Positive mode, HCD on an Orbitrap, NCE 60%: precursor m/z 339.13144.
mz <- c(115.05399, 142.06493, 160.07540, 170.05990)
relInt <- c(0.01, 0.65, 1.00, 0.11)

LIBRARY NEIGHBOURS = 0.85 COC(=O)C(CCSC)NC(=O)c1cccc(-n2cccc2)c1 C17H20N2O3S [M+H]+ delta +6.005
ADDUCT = [M+H]+
FORMULA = C17H17F3N2O2
FRAGMENTS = 170.05990 C11H8NO+; 142.06493 C10H8N+
GROUPS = amide, alcohol, benzene ring, pyridine, piperidine, trifluoromethyl
NAME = 1-[4-hydroxy-4-(trifluoromethyl)piperidin-1-yl]-2-(quinolin-8-yl)ethan-1-one
SMILES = O=C(Cc1cccc2cccnc12)N1CCC(O)(C(F)(F)F)CC1
